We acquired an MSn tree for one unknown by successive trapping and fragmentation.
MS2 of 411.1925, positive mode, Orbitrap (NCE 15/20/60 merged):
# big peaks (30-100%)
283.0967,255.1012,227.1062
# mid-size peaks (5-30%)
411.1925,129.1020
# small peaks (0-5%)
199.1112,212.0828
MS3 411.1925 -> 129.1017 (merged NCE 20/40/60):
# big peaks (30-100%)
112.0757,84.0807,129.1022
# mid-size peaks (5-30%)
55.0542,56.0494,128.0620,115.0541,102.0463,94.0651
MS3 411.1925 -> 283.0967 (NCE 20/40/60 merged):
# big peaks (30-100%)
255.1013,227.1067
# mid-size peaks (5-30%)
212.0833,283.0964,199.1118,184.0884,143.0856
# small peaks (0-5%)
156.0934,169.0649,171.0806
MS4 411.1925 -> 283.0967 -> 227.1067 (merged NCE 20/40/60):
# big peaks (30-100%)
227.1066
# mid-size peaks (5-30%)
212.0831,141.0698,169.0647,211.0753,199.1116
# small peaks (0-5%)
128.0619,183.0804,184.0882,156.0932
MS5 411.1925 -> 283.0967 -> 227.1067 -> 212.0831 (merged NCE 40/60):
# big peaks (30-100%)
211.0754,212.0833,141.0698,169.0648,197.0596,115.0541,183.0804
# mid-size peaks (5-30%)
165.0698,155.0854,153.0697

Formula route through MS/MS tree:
C23H27N2O5+ -(C17H14O4)-> C6H13N2O+
C23H27N2O5+ -(C6H12N2O)-> C17H15O4+ -(C2O2)-> C15H15O2+ -(CH3)-> C14H12O2+
{"adduct": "[M+H]+", "formula": "C23H26N2O5", "class": "Furanocoumarins", "smiles": "N1(C(=O)Cc2c(C)c3cc4c(C)c(C)oc4c(C)c3oc2=O)CCC(C(N)=O)CC1"}
